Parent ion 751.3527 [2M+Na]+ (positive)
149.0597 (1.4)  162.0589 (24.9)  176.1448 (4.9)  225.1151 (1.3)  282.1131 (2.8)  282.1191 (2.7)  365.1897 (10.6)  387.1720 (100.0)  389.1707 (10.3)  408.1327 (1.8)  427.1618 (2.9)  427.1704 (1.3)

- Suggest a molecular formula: C19H28N2O3S
- Elucidated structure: Cc1cc(C)cc(C2CCN(C(=O)C3CCCCN3S(C)(=O)=O)C2)c1
- MS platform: Bruker timsTOF Pro 2
- Collision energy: 60 eV
- CCS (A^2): 270.6
